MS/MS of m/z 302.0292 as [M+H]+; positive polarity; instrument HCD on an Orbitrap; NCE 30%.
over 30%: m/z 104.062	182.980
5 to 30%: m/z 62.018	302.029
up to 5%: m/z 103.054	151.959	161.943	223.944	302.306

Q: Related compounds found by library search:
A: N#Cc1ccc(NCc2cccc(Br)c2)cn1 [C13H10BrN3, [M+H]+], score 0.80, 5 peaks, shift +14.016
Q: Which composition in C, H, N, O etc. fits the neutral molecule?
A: C14H12BrN3
Q: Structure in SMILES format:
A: C(#N)c1cccnc1NCCc1ccc(Br)cc1
